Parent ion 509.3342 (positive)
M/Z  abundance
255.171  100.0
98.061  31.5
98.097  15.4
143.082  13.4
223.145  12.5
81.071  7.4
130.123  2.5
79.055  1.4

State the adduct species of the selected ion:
[2M+H]+
Formula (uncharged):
C13H22N2O3
What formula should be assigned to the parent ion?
C26H45N4O6+
MS2 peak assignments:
255.171 C13H23N2O3+, 98.097 C6H12N+, 98.061 C5H8NO+
Assigned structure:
COCC1(CNC(=O)C2CCCC(=O)N2)CCC1
Instrument:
Bruker timsTOF Pro 2
Energy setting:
20/40/60 eV combined
CCS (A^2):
225.8
